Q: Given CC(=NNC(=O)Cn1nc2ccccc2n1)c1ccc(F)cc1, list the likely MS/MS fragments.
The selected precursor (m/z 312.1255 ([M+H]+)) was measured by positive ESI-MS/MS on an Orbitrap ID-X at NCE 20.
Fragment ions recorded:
MAJOR (above 30% of base peak): 193.0771 [C10H10FN2O+], 312.1253 [C16H15FN5O+]. MODERATE (5-30%): 120.0554 [C6H6N3+], 136.0556 [C8H7FN+], 165.0822 [C9H10FN2+]. MINOR (below 5%): 151.0664 [C8H8FN2+].
